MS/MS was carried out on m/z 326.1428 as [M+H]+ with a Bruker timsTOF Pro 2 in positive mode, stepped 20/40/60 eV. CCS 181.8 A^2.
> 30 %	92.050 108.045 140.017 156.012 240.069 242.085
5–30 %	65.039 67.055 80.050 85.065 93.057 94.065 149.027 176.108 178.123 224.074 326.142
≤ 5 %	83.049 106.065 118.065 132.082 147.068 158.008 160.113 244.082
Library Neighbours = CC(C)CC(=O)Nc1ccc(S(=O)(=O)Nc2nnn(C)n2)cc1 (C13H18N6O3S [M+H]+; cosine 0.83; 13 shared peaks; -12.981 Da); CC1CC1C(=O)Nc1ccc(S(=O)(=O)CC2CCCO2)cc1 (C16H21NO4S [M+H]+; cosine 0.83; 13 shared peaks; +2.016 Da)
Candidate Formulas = C15H21FN3O2P (-0.1 ppm), C16H23NO4S (+2.3 ppm), C13H22ClF2N3O2 (-4.1 ppm), C8H19F4N5O4 (-5.5 ppm); 38 CHNOPSFCl formulas within 10 ppm
Formula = C16H23NO4S
Fragments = 242.085 C11H16NO3S+, 240.069 C11H14NO3S+, 178.123 C11H16NO+, 176.108 C11H14NO+, 156.012 C6H6NO2S+, 140.017 C6H6NOS+, 93.057 C6H7N+, 92.050 C6H6N+
Rdbe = 6
Smiles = S(=O)(=O)(CC1CCCO1)c1ccc(NC(=O)C(C)CC)cc1
